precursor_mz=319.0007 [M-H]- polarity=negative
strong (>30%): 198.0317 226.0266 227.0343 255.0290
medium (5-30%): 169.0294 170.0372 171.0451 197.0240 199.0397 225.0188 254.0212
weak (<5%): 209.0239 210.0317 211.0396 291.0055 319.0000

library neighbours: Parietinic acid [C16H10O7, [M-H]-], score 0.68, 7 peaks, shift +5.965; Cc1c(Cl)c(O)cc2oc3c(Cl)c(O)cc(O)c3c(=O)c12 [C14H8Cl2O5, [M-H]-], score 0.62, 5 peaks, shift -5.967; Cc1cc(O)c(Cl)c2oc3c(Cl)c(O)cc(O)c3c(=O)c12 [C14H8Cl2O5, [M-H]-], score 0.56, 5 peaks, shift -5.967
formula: C15H9ClO6
smiles: O=C1c2cc(CO)cc(O)c2C(=O)c2c1cc(O)c(Cl)c2O
instrument: Orbitrap ID-X
collision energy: NCE 60%
